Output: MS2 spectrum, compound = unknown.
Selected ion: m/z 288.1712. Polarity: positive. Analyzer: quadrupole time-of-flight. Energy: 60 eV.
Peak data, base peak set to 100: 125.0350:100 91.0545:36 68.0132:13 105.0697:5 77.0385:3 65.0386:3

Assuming [M+H]+, subtracting the adduct gives 288.1712 - 1.0073 = 287.1639 Da for the neutral.
Got 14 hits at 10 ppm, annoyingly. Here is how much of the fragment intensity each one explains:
C16H21N3O2 +1.9 ppm, 100%
C13H22FN3O3 -2.1 ppm, 100%
C14H26NO3P -3.9 ppm, 100%
C11H22ClN7 +4.9 ppm, 100%
C9H18FN9O +7.3 ppm, 100%
The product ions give C16H21N3O2 and C11H22ClN7 the same support; formula: C16H21N3O2 (+1.9 ppm, RDBE 8).
Proposed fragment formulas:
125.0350 C5H5N2O2+, loss of C11H17N
91.0545 C7H7+, loss of C9H15N3O2; benzyl/tropylium
77.0385 C6H5+, loss of C10H17N3O2; phenyl
68.0132 C3H2NO+, loss of C13H20N2O
Likely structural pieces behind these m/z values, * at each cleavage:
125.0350 *C(=O)c1cc(O)n(C)n1
91.0545 *Cc1ccccc1
77.0385 *c1ccccc1
The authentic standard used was N-(2,2-dimethyl-3-phenylpropyl)-5-hydroxy-1-methyl-1H-pyrazole-3-carboxamide, C16H21N3O2, SMILES Cn1nc(C(=O)NCC(C)(C)Cc2ccccc2)cc1O.
